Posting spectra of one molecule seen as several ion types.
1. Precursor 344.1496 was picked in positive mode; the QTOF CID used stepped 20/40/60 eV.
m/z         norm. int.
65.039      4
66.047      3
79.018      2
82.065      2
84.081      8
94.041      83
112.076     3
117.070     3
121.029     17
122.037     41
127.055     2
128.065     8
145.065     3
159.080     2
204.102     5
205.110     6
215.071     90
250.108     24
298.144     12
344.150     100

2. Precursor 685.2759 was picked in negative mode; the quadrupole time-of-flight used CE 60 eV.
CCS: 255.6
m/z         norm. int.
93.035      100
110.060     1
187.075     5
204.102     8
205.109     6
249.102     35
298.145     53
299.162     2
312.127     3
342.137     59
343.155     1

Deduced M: 343.1423 from 344.1496 as [M+H]+; 343.1416 from 685.2759 as [2M-H]-.
State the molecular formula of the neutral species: C19H21NO5
Annotate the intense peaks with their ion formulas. from the [M+H]+ precursor, 250.108 C13H16NO4+; 215.071 C13H11O3+; 122.037 C7H6O2+; 121.029 C7H5O2+; 94.041 C6H6O+
2D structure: Cc1oc(C(=O)N2CCC(C)(C(=O)O)C2)cc1COc1ccccc1
